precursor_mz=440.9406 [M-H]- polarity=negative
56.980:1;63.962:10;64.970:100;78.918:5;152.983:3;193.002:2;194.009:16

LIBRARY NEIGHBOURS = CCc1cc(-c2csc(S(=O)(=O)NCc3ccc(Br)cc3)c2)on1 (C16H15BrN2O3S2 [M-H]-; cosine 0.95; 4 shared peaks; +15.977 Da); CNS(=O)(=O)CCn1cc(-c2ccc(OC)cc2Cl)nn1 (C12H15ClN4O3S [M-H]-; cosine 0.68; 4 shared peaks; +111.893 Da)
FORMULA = C16H15BrN2O2S3
FRAGMENTS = 194.009 C9H8NS2-; 78.918 Br-; 64.970 HO2S-; 63.962 O2S-
RDBE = 10
GROUPS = sulfonamide; benzene ring; thiophene; thiazole; aryl bromide
SMILES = Cc1nc(-c2cc(S(=O)(=O)NCc3ccc(Br)cc3)c(C)s2)cs1
INSTRUMENT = Orbitrap ID-X
COLLISION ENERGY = NCE 60
